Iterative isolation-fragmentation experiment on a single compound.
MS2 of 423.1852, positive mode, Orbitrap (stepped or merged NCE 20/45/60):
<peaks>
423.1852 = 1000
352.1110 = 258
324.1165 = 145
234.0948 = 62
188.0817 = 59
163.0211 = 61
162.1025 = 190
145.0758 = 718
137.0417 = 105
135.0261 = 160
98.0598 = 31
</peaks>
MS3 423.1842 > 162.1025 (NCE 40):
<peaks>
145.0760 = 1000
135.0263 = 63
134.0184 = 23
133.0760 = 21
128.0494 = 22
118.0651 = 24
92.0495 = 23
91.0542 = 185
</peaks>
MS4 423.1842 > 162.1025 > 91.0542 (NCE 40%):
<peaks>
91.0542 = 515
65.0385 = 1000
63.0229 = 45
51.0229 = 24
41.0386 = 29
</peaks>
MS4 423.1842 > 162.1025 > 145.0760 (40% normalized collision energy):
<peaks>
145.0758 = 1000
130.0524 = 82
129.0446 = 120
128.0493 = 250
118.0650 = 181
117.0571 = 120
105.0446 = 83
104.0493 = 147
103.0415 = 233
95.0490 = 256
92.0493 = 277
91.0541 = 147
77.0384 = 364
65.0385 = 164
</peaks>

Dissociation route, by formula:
C23H27N4O2S+ -(C14H15NO2S)-> C9H12N3+ -(H3N)-> C9H9N2+
{"adduct": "[M+H]+", "formula": "C23H26N4O2S", "smiles": "Cn1c(CNC(=O)C2CCc3sc(C(=O)N4CCCC4)cc3C2)nc2ccccc21"}
